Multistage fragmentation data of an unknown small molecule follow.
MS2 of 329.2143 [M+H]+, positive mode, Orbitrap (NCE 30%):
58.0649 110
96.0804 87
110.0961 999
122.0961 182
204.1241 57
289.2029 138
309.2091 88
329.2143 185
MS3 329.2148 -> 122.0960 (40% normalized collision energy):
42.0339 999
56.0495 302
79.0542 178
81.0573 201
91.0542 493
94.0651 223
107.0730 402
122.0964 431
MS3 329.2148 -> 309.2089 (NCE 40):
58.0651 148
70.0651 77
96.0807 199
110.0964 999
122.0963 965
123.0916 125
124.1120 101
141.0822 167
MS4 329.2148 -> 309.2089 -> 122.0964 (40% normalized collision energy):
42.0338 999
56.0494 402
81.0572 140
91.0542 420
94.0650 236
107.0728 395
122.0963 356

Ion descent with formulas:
C16H27F2N4O+ -(C8H15F2N3O)-> C8H12N+
C16H27F2N4O+ -(FH)-> C16H26FN4O+ -(C8H14FN3O)-> C8H12N+
Q: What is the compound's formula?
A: C16H26F2N4O
Q: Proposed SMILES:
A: C1(CCNC(=O)Cc2c(C)nn(C(F)F)c2C)CCN(C)CC1
